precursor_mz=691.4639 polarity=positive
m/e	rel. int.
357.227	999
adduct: [2M+Na]+
formula: C18H30N4O2
fragments: 357.227 C18H30N4NaO2+
instrument: Bruker timsTOF Pro 2
collision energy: 40 eV
ccs: 262.7
